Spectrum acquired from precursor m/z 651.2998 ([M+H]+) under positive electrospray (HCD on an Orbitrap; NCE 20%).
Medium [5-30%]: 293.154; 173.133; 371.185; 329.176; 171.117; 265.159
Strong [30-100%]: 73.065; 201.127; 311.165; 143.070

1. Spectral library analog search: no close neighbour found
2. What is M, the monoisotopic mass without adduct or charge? 650.2938
3. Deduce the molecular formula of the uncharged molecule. C33H46O13
4. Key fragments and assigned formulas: 371.185 C22H27O5+, 329.176 C20H25O4+, 143.070 C7H11O3+, 73.065 C4H9O+
5. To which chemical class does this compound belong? Organic acids and derivatives > Carboxylic acids and derivatives > Pentacarboxylic acids and derivatives
6. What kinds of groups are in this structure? ester; epoxide
7. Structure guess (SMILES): CCC(C)(OC(C)=O)C(=O)OC1C(OC(C)=O)CC2C(C)(C3CC4C=COC4O3)C(C)CC(OC(C)=O)C2(COC(C)=O)C12CO2
8. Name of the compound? Clerodendrin b acetate
9. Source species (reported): Volkameria inermis
